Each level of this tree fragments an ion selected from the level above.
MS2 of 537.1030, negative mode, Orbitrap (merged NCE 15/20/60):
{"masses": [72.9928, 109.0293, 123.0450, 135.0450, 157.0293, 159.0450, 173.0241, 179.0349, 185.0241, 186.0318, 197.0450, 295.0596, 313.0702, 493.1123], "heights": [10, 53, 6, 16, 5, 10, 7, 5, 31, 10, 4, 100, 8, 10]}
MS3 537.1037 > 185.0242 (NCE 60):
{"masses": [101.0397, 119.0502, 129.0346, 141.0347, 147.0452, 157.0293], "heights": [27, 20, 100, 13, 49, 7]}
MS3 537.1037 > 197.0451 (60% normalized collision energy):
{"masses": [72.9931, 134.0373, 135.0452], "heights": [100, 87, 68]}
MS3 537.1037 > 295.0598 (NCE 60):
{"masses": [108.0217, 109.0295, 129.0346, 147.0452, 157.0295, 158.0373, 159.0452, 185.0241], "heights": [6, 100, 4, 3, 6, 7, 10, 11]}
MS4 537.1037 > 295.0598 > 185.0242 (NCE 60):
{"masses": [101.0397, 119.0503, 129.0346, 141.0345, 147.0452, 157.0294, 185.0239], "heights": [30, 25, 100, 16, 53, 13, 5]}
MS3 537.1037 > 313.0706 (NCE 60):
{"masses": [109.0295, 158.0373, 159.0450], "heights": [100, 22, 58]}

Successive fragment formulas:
C27H21O12- -(C16H16O9)-> C11H5O3-
C27H21O12- -(C18H12O7)-> C9H9O5-
C27H21O12- -(C10H10O7)-> C17H11O5- -(C6H6O2)-> C11H5O3-
C27H21O12- -(C10H8O6)-> C17H13O6-
Question: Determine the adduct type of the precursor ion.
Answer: [M-H]-
Question: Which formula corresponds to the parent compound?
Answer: C27H22O12
Question: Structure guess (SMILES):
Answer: O=C(O)C=Cc1ccc(O)c2c1C(C(=O)OC(Cc1ccc(O)c(O)c1)C(=O)O)C(c1ccc(O)c(O)c1)O2
